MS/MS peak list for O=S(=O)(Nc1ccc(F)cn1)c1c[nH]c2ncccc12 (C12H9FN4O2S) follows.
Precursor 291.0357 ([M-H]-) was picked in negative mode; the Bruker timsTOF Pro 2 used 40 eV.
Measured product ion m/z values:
115.0301 5 | 116.0379 31 | 117.0458 100 | 132.0331 9 | 179.9995 3
CCS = 156.9
